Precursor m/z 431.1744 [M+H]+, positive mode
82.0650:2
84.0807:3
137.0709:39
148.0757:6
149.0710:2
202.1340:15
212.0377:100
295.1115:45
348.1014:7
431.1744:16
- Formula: C21H26N4O4S
- Precursor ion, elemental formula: C21H27N4O4S+
- Deduced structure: CN(C)S(=O)(=O)c1ccc(C(=O)N2CCC(n3nc(C4CC4)ccc3=O)CC2)cc1
- Instrument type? Orbitrap ID-X
- Which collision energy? 30% (normalized)
